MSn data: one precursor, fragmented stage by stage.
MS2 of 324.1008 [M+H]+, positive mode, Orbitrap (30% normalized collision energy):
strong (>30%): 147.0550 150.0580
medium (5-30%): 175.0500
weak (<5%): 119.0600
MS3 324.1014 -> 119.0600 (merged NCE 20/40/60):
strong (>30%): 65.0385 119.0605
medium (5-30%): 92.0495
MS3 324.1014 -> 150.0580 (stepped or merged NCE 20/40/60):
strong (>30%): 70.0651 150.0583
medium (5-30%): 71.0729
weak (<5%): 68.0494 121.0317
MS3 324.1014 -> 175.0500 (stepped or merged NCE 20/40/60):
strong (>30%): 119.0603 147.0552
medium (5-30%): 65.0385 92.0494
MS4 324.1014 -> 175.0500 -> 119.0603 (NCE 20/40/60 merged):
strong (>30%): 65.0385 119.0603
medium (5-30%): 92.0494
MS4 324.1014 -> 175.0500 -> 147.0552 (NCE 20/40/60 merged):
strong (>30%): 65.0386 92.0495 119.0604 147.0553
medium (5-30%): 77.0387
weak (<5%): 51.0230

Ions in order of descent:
C14H18N3O4S+ -(C7H11NO4S)-> C7H7N2+
C14H18N3O4S+ -(C9H6N2O2)-> C5H12NO2S+
C14H18N3O4S+ -(C5H11NO2S)-> C9H7N2O2+ -(C2O2)-> C7H7N2+
C14H18N3O4S+ -(C5H11NO2S)-> C9H7N2O2+ -(CO)-> C8H7N2O+
1. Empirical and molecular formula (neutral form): C14H17N3O4S
2. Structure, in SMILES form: CS(=O)(=O)C1CCN(C(=O)Cn2c(=O)[nH]c3ccccc32)C1
